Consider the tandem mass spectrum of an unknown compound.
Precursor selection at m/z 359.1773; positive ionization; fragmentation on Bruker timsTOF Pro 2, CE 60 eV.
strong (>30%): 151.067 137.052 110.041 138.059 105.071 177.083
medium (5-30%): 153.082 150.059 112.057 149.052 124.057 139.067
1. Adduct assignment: [M+H]+
2. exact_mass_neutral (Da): 358.1693
3. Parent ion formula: C20H24FN2O3+
4. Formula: C20H23FN2O3
5. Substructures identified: lactam; alcohol; aniline nitrogen; benzene ring; aryl fluoride
6. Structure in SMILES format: c1(OCC(O)CN2CCC(=O)Nc3cc(F)ccc32)ccc(C)cc1C
7. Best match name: 5-[3-(2,4-dimethylphenoxy)-2-hydroxypropyl]-8-fluoro-2,3,4,5-tetrahydro-1H-1,5-benzodiazepin-2-one
